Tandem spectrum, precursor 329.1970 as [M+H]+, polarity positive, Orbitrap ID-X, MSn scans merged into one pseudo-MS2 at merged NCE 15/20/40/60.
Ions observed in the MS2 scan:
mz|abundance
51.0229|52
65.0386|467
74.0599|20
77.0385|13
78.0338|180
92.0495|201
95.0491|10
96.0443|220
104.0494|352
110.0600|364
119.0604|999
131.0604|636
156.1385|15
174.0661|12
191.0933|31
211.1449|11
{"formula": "C18H24N4O2", "fragments": "131.0604 C8H7N2+, 119.0604 C7H7N2+, 110.0600 C6H8NO+, 96.0443 C5H6NO+, 92.0495 C6H6N+, 78.0338 C5H4N+, 65.0386 C5H5+, 51.0229 C4H3+", "smiles": "O=C(NCc1cnn2ccccc12)NC1CCOC2(CCCC2)C1"}
